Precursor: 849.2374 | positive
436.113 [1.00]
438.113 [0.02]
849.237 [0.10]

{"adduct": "[2M+Na]+", "neutral_mass": "413.1232", "formula": "C21H23N3O2S2", "instrument": "Bruker timsTOF Pro 2", "collision_energy": "20 eV", "ccs": "267.7"}
